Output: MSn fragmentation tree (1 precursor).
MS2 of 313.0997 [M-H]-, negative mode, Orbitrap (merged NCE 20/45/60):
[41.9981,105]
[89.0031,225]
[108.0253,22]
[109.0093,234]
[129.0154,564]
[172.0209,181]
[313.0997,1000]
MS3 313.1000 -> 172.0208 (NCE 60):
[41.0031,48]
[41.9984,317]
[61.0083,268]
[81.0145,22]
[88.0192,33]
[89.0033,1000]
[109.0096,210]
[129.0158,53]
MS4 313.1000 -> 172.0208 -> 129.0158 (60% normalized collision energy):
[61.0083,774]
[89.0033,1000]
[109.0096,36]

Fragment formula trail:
C14H15F2N2O4- -(C4H12FNO3)-> C10H3FNO-
Determine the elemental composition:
C14H16F2N2O4
Structure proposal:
O=C(NCCC(=O)N1CCOCC1)c1c(F)ccc(O)c1F
